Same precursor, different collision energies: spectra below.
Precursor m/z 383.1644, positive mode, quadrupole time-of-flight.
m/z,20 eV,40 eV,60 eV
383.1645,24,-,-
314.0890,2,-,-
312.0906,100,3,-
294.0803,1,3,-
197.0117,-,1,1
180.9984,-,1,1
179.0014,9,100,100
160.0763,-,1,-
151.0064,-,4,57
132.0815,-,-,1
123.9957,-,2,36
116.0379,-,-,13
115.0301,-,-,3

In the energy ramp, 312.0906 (C17H15ClN3O+) starts as the base peak and 179.0014 (C8H4ClN2O+) ends as it.
Note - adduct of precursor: [M+H]+. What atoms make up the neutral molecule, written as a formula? C21H23ClN4O. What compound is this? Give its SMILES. Cc1ccc(C(CNC(=O)c2cc3cc(Cl)ccn3n2)N2CCCC2)cc1.
